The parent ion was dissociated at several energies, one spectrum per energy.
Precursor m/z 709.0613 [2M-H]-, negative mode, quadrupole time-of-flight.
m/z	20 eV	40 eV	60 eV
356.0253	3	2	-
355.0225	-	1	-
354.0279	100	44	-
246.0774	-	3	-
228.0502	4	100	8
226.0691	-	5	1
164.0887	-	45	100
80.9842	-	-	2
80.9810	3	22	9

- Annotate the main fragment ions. 354.0279 C15H13FNO4S2-; 228.0502 C10H11FNO2S-
- Which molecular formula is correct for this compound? C15H14FNO4S2
- SMILES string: Cc1cc(F)c2c(c1)CCCN2S(=O)(=O)c1cc(C(=O)O)cs1
